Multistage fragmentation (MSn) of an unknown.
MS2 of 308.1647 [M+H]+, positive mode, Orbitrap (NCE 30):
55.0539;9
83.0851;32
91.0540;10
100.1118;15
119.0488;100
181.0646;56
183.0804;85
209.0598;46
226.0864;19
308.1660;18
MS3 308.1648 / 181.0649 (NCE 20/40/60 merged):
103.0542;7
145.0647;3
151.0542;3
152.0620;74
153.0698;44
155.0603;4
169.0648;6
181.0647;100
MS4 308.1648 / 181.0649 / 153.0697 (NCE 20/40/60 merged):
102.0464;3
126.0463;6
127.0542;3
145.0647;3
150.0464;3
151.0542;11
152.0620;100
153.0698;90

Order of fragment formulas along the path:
C20H22NO2+, minus C7H13NO gives C13H9O+, minus CO gives C12H9+
1. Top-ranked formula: C20H21NO2
2. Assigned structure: O=C(Cc1coc2ccc3ccccc3c12)NC1CCCCC1
